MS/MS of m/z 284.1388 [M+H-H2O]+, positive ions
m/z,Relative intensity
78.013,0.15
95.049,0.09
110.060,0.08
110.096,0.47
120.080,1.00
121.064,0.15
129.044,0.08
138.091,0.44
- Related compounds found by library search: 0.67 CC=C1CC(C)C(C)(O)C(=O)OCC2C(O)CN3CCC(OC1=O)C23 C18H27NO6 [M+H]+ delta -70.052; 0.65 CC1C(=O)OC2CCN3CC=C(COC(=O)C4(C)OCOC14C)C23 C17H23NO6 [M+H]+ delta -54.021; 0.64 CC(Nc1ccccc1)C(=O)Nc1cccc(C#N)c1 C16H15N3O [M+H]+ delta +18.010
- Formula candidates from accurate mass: C12H23F3NO2P (+0.8 ppm), C16H19N3O3 (-1.8 ppm), C9H19N9OS (-4.1 ppm), C9H24FN5OS2 (+4.8 ppm); 15 CHNOPSFCl formulas within 5 ppm
- Neutral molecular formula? C16H19N3O3
- Main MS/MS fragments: 138.091 C8H12NO+; 121.064 C8H9O+; 120.080 C8H10N+; 110.096 C7H12N+; 95.049 C6H7O+
- What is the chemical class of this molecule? Diazanaphthalenes
- Which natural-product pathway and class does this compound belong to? Alkaloids / Anthranilic acid alkaloids / Quinazoline alkaloids
- Exam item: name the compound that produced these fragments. Febrifugine
- What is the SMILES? O=C(CC1NCCCC1O)Cn1cnc2ccccc2c1=O
- source_family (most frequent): Hydrangeaceae
- Instrument: Orbitrap ID-X
- Collision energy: NCE 60%
